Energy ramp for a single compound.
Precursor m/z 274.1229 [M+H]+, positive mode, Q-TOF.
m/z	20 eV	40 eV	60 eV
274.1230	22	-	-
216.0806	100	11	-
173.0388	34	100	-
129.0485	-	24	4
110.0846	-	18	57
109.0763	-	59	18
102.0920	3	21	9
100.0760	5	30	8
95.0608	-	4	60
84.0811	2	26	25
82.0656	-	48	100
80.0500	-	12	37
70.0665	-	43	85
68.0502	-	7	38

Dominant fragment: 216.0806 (C8H14N3O2S+) at low energy, 82.0656 (C5H8N+) at high energy.
1. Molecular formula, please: C11H19N3O3S
2. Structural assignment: CC(C)c1nc(S(=O)(=O)N(CCO)C2CC2)c[nH]1
